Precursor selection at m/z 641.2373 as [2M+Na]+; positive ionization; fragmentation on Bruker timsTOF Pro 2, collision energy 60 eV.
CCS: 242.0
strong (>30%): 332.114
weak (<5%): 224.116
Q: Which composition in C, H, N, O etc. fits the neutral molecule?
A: C13H16FN5O3
Q: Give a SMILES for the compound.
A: Cc1ocnc1C(=O)NCC1CC(F)CN1c1nnc(C)o1
